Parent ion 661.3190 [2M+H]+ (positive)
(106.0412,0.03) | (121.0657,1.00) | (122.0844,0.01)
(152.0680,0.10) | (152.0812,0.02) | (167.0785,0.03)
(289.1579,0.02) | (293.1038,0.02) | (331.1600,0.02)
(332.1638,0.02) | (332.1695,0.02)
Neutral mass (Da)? 330.1555
What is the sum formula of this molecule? C16H21F3N2O2
How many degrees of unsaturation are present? 6
Best-matching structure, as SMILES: COc1cccc(CNC2CCC(C(F)(F)F)N(C(C)=O)C2)c1
Identified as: 1-(5-{[(3-methoxyphenyl)methyl]amino}-2-(trifluoromethyl)piperidin-1-yl)ethan-1-one
Which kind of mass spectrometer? Bruker timsTOF Pro 2
CE: 60 eV
Collision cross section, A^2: 235.0
